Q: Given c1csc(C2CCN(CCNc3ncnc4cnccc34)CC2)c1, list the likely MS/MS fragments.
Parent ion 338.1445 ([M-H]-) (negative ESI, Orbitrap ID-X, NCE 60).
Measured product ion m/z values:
144.0569 <871>; 145.0522 <981>; 158.0600 <1000>; 171.0678 <614>; 338.1462 <199>
